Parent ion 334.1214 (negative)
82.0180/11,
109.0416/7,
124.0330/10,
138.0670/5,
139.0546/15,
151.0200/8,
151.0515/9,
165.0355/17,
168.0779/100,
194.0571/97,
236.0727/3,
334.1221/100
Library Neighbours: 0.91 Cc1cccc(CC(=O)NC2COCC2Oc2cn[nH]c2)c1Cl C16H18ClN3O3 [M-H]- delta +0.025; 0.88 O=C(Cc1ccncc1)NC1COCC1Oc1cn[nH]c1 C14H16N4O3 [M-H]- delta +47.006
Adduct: [M-H]-
Neutral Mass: 335.1281
Candidate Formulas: C16H18FN3O4 (+1.6 ppm), C9H15F6N7 (-1.9 ppm), C9H23FN3O7P (+8.7 ppm); 59 CHNOPSFCl formulas within 10 ppm
Formula: C16H18FN3O4
Fragments: 194.0571 C8H8N3O3-, 168.0779 C7H10N3O2-, 165.0355 C9H6FO2-
Smiles: COc1ccc(F)cc1CC(=O)NC1COCC1Oc1cn[nH]c1
Instrument: Bruker timsTOF Pro 2
Collision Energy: 20 eV
Ccs: 173.6
